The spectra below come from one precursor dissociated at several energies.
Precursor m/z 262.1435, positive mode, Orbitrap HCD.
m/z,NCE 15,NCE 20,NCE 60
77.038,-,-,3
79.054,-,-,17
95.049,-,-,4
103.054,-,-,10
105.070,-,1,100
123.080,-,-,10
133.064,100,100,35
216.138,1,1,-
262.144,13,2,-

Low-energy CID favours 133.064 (C9H9O+), whereas high-energy CID favours 105.070 (C8H9+).
Adduct: [M+H]+
Fragments: 133.064 C9H9O+; 105.070 C8H9+; 79.054 C6H7+
Formula: C15H19NO3
Smiles: Cc1cccc(C(=O)N2CCCCC2C(=O)O)c1C
Name: 1-(2,3-DIMETHYLBENZOYL)PIPERIDINE-2-CARBOXYLIC ACID
